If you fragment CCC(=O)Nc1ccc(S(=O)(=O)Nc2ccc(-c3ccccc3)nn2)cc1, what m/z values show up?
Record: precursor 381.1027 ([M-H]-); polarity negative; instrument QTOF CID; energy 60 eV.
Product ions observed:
Abundant: 92.0510 148.0768 170.0722
Less abundant: 107.0384 118.0297 140.0503 147.0687
Low abundance: 130.0539 134.0244 142.0649 164.0708 187.0871
Collision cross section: 197.8
